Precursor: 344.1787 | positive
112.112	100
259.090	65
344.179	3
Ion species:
[M+H]+
Composition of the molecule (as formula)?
C19H25N3OS
How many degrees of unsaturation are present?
9
Annotated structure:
CCOc1ccc(-c2ccc(SCCN3CCCCC3)nn2)cc1
MS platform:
Orbitrap ID-X
Collision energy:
NCE 30%
